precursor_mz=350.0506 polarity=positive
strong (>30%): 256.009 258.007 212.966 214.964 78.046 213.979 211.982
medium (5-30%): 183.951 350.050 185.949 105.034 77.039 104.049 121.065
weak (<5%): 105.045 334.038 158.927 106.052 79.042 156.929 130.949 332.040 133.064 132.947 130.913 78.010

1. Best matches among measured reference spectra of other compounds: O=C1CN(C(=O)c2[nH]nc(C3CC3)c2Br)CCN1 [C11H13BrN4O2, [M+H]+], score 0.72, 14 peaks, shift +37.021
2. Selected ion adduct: [M+H]+
3. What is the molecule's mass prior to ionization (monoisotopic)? 349.0426
4. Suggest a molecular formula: C15H16BrN3O2
5. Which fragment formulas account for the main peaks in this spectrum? 256.009 C9H11BrN3O+, 212.966 C7H6BrN2O+, 211.982 C7H7BrN3+, 183.951 C5H3BrN3+, 78.046 C6H6+
6. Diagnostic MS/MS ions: 77.039 = phenyl
7. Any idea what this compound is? 4-bromo-3-cyclopropyl-N-(2-phenoxyethyl)-1H-pyrazole-5-carboxamide
8. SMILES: c1(C(=O)NCCOc2ccccc2)[nH]nc(C2CC2)c1Br
9. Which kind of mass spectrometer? Bruker timsTOF Pro 2
10. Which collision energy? stepped 20/40/60 eV
11. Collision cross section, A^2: 173.5
